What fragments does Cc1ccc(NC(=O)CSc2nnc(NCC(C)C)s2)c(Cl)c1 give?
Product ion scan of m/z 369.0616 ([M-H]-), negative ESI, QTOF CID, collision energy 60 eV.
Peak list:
{140.0270, 100.0} [C7H7ClN-]; {143.9685, 60.1}; {97.0771, 55.5}; {104.0507, 45.5} [C7H6N-]; {89.9477, 33.1}; {187.0269, 23.6}; {129.0452, 14.1}; {71.9689, 12.1} [C2OS-]; {57.9776, 9.7} [CNS-]; {144.9771, 9.4}; {165.0206, 8.5}; {143.9769, 8.1}
Ion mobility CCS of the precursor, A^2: 191.4
